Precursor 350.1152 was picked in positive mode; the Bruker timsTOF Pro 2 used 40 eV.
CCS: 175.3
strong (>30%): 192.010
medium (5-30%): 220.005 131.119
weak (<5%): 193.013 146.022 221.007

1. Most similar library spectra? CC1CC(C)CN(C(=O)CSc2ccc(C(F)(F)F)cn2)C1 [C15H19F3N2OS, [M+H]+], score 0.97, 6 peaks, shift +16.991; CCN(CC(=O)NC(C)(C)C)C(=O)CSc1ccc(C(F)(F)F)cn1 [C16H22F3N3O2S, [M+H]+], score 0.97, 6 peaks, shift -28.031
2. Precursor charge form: [M+H]+
3. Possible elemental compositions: C11H19F4N3O3S (-1.2 ppm), C14H18F3N3O2S (+2.1 ppm), C11H22F3N3O2S2 (-7.5 ppm), C9H16F5N7S (-8.3 ppm), C12H12FN9O3 (+9.2 ppm); 89 CHNOPSFCl formulas within 10 ppm
4. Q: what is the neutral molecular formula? C14H18F3N3O2S
5. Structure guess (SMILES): CCNC(=O)CN(CC)C(=O)CSc1ccc(C(F)(F)F)cn1
